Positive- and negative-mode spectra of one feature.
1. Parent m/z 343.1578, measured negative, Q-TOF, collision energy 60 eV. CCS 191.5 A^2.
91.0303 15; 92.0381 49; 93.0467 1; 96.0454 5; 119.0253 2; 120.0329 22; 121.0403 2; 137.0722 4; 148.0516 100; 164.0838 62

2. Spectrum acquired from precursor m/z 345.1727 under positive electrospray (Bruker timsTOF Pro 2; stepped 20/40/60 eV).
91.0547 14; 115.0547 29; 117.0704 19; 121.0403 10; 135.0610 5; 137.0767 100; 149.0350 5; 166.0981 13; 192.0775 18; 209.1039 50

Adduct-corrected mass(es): 344.1651 from 343.1578 as [M-H]-; 344.1654 from 345.1727 as [M+H]+.
FORMULA: C18H21FN4O2
FRAGMENTS: from the [M+H]+ precursor, 209.1039 C9H13N4O2+; 192.0775 C9H10N3O2+; 137.0767 C9H10F+; 117.0704 C9H9+; 115.0547 C9H7+
SMILES: Cc1cc(F)ccc1C(C)NC(=O)Nc1ccc(C(=O)N(C)C)cn1
